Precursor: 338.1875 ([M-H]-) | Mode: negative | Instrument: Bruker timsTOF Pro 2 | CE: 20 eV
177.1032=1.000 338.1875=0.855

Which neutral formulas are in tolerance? C20H25N3O2 (+0.3 ppm), C18H30NO3P (-4.6 ppm), C15H31FNO4P (-8.0 ppm), C16H31ClFNO3 (-8.5 ppm); 28 CHNOPSFCl formulas within 10 ppm
MolecularFormula: C20H25N3O2
Structure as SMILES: CCNC(=O)c1ccc(CNC(=O)NCc2ccc(CC)cc2)cc1
